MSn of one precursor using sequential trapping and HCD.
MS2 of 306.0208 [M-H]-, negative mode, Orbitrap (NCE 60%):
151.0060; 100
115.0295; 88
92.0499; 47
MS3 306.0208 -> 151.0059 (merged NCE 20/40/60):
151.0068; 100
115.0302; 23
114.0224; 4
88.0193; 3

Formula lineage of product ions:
C14H10Cl2N3O- -(C7H6ClNO)-> C7H4ClN2-
{"formula": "C14H11Cl2N3O", "smiles": "O=C(NN=Cc1cccc(Cl)c1Cl)Nc1ccccc1"}
